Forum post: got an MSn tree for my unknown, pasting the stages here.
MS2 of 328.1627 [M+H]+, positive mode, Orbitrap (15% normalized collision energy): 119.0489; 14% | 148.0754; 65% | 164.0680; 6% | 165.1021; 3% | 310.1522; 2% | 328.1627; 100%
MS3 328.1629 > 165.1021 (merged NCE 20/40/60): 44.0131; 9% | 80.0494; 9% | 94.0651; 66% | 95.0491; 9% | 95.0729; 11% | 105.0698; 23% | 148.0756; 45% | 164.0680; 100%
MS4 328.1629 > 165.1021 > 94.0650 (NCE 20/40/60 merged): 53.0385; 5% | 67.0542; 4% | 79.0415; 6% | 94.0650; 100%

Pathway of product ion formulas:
C16H21F3N3O+ -(C7H8F3N)-> C9H13N2O+ -(C3H5NO)-> C6H8N+
Based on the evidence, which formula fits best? C16H20F3N3O
Structure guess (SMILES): C12(C(F)(F)F)CNCC1(CNC(=O)c1ccc(CCN)cc1)C2
Which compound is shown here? rac-4-(2-aminoethyl)-N-{[(1R,5S)-5-(trifluoromethyl)-3-azabicyclo[3.1.0]hexan-1-yl]methyl}benzamide
